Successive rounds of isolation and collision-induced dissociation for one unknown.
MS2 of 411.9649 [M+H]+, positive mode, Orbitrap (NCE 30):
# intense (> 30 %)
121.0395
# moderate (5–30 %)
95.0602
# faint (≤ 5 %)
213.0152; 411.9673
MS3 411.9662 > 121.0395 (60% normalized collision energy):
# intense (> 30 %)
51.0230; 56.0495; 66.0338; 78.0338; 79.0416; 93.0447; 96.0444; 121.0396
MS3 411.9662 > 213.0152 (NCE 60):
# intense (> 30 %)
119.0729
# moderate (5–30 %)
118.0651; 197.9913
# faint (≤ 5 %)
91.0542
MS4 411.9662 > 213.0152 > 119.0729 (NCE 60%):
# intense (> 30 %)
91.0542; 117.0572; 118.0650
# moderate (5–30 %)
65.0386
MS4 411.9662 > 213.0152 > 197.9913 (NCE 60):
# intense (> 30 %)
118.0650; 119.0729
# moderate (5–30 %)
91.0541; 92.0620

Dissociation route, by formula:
C15H16Br2N3O+ -(C9H11Br2N)-> C6H5N2O+
C15H16Br2N3O+ -(C6H4BrN2O)-> C9H12BrN+ -(CH3)-> C8H9BrN+
1. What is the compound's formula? C15H15Br2N3O
2. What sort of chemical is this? Benzenoids > Benzene and substituted derivatives
3. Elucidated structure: CC(C)c1cc(Br)c(NC(=O)Nc2cccnc2)c(Br)c1
